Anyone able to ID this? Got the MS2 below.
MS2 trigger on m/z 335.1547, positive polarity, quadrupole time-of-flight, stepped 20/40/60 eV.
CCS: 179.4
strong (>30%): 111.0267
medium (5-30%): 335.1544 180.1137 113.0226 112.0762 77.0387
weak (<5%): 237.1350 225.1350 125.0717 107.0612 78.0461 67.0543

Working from [M+H]+: M = 335.1547 - 1.0073 = 334.1474 Da.
Accurate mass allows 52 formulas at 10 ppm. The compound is C16H22N4O2S (+3.2 ppm, 8 rings plus double bonds).
Interpretation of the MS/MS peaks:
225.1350 C10H17N4O2+, loss of C6H6S
180.1137 C9H14N3O+, loss of C7H9NOS
112.0762 C6H10NO+, loss of C10H13N3OS
111.0267 C6H7S+, loss of C10H16N4O2
Conclusion: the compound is Cc1ccc(CNC(=O)CN2CCOC(Cn3cccn3)C2)s1, formula C16H22N4O2S.
